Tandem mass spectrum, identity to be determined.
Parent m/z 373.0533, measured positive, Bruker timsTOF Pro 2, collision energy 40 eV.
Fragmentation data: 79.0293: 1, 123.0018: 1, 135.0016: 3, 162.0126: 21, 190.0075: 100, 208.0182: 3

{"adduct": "[M+H]+", "neutral_mass": "372.0448", "precursor_ion": "C17H14ClN4O2S+", "fragments": "190.0075 C8H4N3OS+; 162.0126 C7H4N3S+", "formula": "C17H13ClN4O2S", "rdbe": "13", "groups": "amide; benzene ring; thiazole; aryl chloride", "smiles": "c1sc(-c2cnccn2)nc1C(=O)N1CC(C)Oc2c(Cl)cccc21"}
